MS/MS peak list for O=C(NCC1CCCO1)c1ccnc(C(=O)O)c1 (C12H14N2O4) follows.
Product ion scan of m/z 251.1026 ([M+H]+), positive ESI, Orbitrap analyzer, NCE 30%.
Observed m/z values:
strong (>30%): 82.065 106.029 108.044 123.055 162.092 205.098 223.108 251.103
medium (5-30%): 55.054 83.049 85.065 139.050 161.071 163.050 187.087 207.113
